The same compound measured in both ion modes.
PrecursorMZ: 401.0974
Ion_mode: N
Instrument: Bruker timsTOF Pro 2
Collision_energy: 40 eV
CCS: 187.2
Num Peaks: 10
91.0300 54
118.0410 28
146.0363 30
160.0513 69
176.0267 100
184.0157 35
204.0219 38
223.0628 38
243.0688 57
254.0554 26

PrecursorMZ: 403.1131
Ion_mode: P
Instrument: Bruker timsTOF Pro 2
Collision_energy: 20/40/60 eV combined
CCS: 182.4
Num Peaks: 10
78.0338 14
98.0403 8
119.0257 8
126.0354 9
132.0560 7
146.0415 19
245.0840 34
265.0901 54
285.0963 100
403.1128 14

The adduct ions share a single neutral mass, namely 402.1047 from 401.0974 as [M-H]-; 402.1058 from 403.1131 as [M+H]+.
Provide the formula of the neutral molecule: C18H13F3N6O2
Peak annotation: from the [M-H]- precursor, 243.0688 C12H8FN4O-, 223.0628 C12H7N4O-, 160.0513 C8H6N3O-, 146.0363 C7H4N3O-, 91.0300 C5H3N2-
Structure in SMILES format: N#Cc1ccc(C(=O)N2CCC(c3nc(-c4ccccn4)no3)(C(F)(F)F)C2)[nH]1
